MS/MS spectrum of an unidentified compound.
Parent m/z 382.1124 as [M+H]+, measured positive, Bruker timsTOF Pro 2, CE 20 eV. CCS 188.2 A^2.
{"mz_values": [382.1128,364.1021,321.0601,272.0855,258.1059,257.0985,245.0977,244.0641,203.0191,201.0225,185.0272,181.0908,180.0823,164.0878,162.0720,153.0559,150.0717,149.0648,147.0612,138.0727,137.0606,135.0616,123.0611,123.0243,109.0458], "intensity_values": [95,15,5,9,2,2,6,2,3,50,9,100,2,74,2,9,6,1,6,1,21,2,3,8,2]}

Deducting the [M+H]+ adduct from the precursor gives 382.1124 - 1.0073 = 381.1051 Da.
formula_candidates=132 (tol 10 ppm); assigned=C18H20FNO5S; error=+1.3 ppm; rdbe=9
Diagnostic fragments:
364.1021 C18H19FNO4S+, loss of water (H2O)
185.0272 C8H9O3S+, loss of C10H12FNO2
164.0878 C10H11FN+, loss of C8H10O5S
150.0717 C9H9FN+, loss of C9H12O5S
123.0243 C7H4FO+, loss of C11H17NO4S
With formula C18H20FNO5S, the structure that explains the spectrum is COc1ccc(S(=O)(=O)N2CCOC(c3ccc(F)cc3)C2)cc1OC.
Stereochemical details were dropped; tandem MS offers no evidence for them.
